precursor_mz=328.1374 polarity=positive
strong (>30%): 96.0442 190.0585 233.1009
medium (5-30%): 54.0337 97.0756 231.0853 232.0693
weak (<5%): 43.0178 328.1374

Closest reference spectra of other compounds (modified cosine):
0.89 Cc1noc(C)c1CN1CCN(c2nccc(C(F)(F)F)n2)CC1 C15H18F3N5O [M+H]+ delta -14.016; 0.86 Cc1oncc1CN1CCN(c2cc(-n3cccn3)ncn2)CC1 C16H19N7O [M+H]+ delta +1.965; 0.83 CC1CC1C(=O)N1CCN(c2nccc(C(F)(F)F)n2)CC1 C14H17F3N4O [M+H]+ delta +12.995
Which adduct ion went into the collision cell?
[M+H]+
Uncharged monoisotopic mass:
327.1307
Chemical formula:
C14H16F3N5O
Identify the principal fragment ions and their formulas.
233.1009 C9H12F3N4+; 231.0853 C9H10F3N4+; 190.0585 C7H7F3N3+; 97.0756 C5H9N2+; 96.0442 C5H6NO+; 54.0337 C3H4N+
Enter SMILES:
N1(Cc2cnoc2C)CCN(c2nccc(C(F)(F)F)n2)CC1
Instrument:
Orbitrap ID-X
Collision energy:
NCE 30
